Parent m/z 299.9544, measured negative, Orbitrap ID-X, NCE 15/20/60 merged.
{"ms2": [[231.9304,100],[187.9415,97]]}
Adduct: [M+Cl]-
Neutral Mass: 264.9851
Formula: C10H8BrN3O
Groups: benzene ring, pyrimidine, aryl bromide
Smiles: Nc1nc(=O)c(Br)c(-c2ccccc2)[nH]1
